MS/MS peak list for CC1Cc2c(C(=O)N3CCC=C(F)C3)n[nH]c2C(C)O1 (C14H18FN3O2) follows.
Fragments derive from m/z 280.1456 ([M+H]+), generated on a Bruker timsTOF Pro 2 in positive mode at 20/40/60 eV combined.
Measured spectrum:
- Dominant: 135.0560 179.0822
- Intermediate: 280.1469
- Minor: 77.0391 208.1087
